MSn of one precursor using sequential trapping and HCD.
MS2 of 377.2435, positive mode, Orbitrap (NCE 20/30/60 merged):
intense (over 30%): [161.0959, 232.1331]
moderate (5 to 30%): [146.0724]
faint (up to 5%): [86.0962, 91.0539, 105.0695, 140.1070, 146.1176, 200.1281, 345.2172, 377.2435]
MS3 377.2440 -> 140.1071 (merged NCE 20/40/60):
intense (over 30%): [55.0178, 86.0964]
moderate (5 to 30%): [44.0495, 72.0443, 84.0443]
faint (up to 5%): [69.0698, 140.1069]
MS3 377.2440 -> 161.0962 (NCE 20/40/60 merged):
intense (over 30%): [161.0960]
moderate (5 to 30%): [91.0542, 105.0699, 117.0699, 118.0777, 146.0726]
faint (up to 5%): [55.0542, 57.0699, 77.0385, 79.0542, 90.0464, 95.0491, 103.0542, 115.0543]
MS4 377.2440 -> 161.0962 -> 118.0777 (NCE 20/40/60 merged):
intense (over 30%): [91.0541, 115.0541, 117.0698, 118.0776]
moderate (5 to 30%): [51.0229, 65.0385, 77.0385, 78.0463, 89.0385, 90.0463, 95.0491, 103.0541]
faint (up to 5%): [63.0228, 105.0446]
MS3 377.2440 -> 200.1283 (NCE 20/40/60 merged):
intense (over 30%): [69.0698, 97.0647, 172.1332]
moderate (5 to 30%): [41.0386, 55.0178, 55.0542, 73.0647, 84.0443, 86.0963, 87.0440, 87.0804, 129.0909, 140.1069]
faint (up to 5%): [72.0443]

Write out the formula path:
C21H33N2O4+ -(C13H19NO3)-> C8H14NO+
C21H33N2O4+ -(C10H20N2O3)-> C11H13O+ -(C2H3O)-> C9H10+
C21H33N2O4+ -(C11H15NO)-> C10H18NO3+
Adduct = [M+H]+
Formula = C21H32N2O4
Smiles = C(=O)(NCCC(=O)NC(CC(C)C)C(=O)OC)c1ccc(C(C)(C)C)cc1
